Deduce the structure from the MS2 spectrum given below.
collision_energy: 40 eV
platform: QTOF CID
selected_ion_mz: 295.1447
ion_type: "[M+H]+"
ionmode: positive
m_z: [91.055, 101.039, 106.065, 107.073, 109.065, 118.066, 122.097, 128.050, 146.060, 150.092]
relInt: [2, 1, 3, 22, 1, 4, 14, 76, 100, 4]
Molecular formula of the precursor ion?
C18H19N2O2+
What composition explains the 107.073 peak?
C7H9N+
Give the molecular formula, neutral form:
C18H18N2O2
Degrees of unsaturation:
11
Which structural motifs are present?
amide, lactam, benzene ring
Tentative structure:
Cc1ccc(N(C)C(=O)C2CC(=O)Nc3ccccc32)cc1
